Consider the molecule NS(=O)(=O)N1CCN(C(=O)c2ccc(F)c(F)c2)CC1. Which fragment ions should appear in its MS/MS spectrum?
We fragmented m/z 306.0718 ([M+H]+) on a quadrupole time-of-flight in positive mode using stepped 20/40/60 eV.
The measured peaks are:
113.021;42.7 C6H3F2+
141.017;100.0
184.057;2.3 C9H8F2NO+
227.100;49.2 C11H13F2N2O+
306.072;3.1 C11H14F2N3O3S+
Ion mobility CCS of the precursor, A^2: 162.5
